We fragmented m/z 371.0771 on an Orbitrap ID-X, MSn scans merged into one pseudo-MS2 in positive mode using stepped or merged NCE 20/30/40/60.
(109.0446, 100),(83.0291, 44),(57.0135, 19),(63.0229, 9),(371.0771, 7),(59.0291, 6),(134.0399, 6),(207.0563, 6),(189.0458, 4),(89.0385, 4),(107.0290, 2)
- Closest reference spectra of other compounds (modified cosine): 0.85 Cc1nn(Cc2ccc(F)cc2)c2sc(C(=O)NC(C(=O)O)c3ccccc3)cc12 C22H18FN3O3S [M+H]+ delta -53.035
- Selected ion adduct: [M+H]+
- Formula: C18H12F2N4OS
- Major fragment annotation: 109.0446 C7H6F+, 89.0385 C7H5+
- Diagnostic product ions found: 109.0446 = fluorobenzyl
- From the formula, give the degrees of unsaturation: 14
- Predicted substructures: thioether, benzene ring, pyrazole, aryl fluoride
- SMILES: O=c1[nH]nc(SCc2cccc(F)c2)n2nc(-c3ccc(F)cc3)cc12
